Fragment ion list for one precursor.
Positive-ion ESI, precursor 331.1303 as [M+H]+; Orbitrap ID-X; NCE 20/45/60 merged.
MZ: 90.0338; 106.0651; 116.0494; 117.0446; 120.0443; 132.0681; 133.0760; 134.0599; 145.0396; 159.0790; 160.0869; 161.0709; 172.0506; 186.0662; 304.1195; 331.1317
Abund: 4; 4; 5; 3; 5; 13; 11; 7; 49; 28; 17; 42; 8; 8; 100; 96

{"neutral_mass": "330.1229", "precursor_ion": "C18H15N6O+", "fragments": "186.0662 C10H8N3O+, 172.0506 C9H6N3O+, 160.0869 C9H10N3+, 159.0790 C9H9N3+, 120.0443 C7H6NO+", "formula": "C18H14N6O", "rdbe": "15", "groups": "amide; benzene ring; imidazole", "smiles": "O=C(Nc1ccc(-n2ccnc2)cc1)c1ccc(-n2cnnc2)cc1"}
